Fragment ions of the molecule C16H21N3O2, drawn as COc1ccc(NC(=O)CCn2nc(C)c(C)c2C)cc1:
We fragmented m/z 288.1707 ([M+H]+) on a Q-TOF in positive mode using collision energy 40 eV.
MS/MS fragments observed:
93.0573 3 C6H7N+
111.0921 100 C6H11N2+
122.0605 9 C7H8NO+
123.0678 3 C7H9NO+
123.0918 14 C7H11N2+
124.0762 27 C7H10NO+
133.0647 3 C9H9O+
135.0677 2 C8H9NO+
136.0764 25 C8H10NO+
146.0605 4 C9H8NO+
150.0914 6 C9H12NO+
160.0765 22 C10H10NO+
163.0629 6 C9H9NO2+
165.1028 5 C9H13N2O+
178.0869 37 C10H12NO2+
